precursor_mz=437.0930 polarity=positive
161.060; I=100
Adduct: [M+NH4]+
Neutral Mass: 419.0594
Candidate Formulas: C20H18ClNO5S (-0.6 ppm), C10H15F6N3O6S (+1.4 ppm), C16H16F3N3O3S2 (+1.6 ppm), C19H10FN7O2S (-2.1 ppm); 126 CHNOPSFCl formulas within 5 ppm
Formula: C20H18ClNO5S
Groups: amide; sulfone; methoxy; benzene ring; furan; aryl chloride
Smiles: COc1cccc2cc(CNC(=O)C3(S(=O)(=O)c4ccc(Cl)cc4)CC3)oc12
Instrument: Orbitrap ID-X
Collision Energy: 20% (normalized)
